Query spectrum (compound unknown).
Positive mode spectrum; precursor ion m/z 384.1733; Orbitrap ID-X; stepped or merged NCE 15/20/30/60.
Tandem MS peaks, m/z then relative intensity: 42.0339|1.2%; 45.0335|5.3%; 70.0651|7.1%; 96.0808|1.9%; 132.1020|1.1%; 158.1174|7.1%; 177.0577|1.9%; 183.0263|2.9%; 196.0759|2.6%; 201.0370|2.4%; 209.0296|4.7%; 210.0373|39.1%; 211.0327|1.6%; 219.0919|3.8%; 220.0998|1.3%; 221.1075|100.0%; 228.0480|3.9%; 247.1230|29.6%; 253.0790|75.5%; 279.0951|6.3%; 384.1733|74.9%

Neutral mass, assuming [M+H]+: 384.1733 - 1.0073 = 383.1660 Da.
Candidates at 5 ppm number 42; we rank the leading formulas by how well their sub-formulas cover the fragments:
C21H25N3O2S -1.9 ppm, 100%
C11H23F2N9O2S -0.8 ppm, 97%
C12H27FN7O2PS -2.2 ppm, 96%
With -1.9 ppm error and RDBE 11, C21H25N3O2S fits the fragments better than the alternatives.
Fragment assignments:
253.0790 C15H13N2S+, loss of C6H13NO2
247.1230 C17H15N2+, loss of C4H11NO2S
221.1075 C15H13N2+, loss of C6H13NO2S
210.0373 C13H8NS+, loss of C8H18N2O2
70.0651 C4H8N+, loss of C17H18N2O2S
Chemical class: Benzothiazepines / Dibenzothiazepines
The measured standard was quetiapine (C21H25N3O2S), SMILES OCCOCCN1CCN(C2=Nc3ccccc3Sc3ccccc32)CC1.
